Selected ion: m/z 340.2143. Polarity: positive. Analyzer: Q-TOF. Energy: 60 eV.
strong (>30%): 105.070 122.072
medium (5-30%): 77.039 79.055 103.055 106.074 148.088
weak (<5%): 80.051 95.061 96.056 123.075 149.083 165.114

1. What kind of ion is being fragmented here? [M+H]+
2. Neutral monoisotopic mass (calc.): 339.2059
3. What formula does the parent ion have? C19H26N5O+
4. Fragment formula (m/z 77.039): C6H5+
5. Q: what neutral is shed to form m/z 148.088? C11H16N2O
6. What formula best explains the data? C19H25N5O
7. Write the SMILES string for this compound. Cc1cccc(CNCCC(=O)N2CCN(c3ncccn3)CC2)c1
8. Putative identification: 3-{[(3-methylphenyl)methyl]amino}-1-[4-(pyrimidin-2-yl)piperazin-1-yl]propan-1-one
